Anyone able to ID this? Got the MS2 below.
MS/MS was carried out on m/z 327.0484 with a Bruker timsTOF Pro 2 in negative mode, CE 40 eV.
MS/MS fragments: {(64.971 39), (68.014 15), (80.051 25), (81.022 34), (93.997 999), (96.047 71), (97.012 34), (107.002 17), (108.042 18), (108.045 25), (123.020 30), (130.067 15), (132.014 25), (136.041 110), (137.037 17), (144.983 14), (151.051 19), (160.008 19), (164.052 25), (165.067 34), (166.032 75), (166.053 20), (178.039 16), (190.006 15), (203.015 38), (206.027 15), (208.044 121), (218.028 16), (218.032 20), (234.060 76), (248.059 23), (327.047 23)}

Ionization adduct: [M-H]-. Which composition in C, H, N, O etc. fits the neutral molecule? C13H16N2O4S2. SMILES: CNS(=O)(=O)c1cc(C(=O)NC(C)Cc2ccsc2)co1.
